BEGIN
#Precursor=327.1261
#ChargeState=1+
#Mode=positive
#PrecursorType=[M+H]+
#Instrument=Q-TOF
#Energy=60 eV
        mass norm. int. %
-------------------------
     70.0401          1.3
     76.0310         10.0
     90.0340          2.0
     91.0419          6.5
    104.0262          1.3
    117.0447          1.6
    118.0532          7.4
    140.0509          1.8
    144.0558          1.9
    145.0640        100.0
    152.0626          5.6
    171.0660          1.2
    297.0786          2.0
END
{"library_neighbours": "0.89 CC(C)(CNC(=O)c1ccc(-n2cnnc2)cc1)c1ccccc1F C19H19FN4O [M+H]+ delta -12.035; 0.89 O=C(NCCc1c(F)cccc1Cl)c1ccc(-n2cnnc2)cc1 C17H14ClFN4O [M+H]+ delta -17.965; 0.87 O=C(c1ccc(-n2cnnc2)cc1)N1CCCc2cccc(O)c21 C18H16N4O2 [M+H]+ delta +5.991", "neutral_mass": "326.1179", "candidate_formulas": "C8H17F2N8O2P (+2.5 ppm), C17H15FN4O2 (+2.8 ppm), C12H15F5N4O (+6.8 ppm), C14H16F6N2 (-9.0 ppm); 54 CHNOPSFCl formulas within 10 ppm", "formula": "C17H15FN4O2", "smiles": "COc1ccc(N(C)C(=O)c2ccc(-n3cnnc3)cc2)cc1F", "name": "N-(3-fluoro-4-methoxyphenyl)-N-methyl-4-(4H-1,2,4-triazol-4-yl)benzamide"}
